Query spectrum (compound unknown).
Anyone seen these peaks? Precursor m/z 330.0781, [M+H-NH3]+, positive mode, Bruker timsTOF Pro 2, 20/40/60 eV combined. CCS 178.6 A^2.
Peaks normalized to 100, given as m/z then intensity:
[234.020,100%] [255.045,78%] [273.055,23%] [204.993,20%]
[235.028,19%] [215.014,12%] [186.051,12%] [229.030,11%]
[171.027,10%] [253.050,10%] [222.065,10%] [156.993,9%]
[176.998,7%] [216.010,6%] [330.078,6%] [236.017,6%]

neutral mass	346.0963
precursor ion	C15H15F3NO2S+
fragments	273.055 C13H12F3OS+; 255.045 C13H10F3S+; 234.020 C9H7F3NOS+
formula	C15H17F3N2O2S
rdbe	7
groups	amide; thioether; benzene ring; trifluoromethyl
smiles	NC(=O)CNC(=O)c1cc(C(F)(F)F)ccc1SC1CCCC1
name	2-{[2-(cyclopentylsulfanyl)-5-(trifluoromethyl)phenyl]formamido}acetamide
